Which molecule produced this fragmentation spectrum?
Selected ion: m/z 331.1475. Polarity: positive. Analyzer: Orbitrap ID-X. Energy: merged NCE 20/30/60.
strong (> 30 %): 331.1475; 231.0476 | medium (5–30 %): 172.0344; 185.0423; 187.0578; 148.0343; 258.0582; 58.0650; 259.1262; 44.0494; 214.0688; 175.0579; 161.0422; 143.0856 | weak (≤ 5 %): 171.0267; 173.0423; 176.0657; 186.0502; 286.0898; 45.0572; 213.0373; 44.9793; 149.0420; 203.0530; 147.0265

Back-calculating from [M+H]+, 331.1475 - 1.0073 yields a neutral mass of 330.1402 Da.
30 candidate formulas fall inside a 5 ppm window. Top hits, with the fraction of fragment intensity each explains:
C18H22N2O2S +0.1 ppm, 100%
C9H24FN6O2PS -0.3 ppm, 98%
C10H18N8O5 +0.6 ppm, 97%
Formula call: C18H22N2O2S | +0.1 ppm | RDBE 9
Peak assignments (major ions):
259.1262 C15H19N2S+, loss of C3H4O2
258.0582 C14H12NO2S+, loss of C4H11N
231.0476 C13H11O2S+, loss of C5H12N2
214.0688 C13H12NS+, loss of C5H11NO2
187.0578 C12H11S+, loss of C6H12N2O2
185.0423 C12H9S+, loss of C6H14N2O2
148.0343 C9H8S+, loss of C9H15N2O2
58.0650 C3H8N+, loss of C15H15NO2S; dimethyliminium
44.0494 C2H6N+, loss of C16H17NO2S
Cleaved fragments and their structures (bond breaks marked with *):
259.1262 *C(C#N)(CCN(C)C)c1csc2ccc(C)cc12
258.0582 *C(C#N)(C(=O)OCC)c1csc2ccc(C)cc12
231.0476 *C(*)(C(=O)OCC)c1csc2ccc(C)cc12
214.0688 *CCC(*)(C#N)c1csc2ccc(C)cc12
So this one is ethyl 2-cyano-4-(dimethylamino)-2-(5-methyl-1-benzothien-3-yl)butanoate, C18H22N2O2S, with SMILES CCOC(=O)C(C#N)(CCN(C)C)c1csc2ccc(C)cc12.
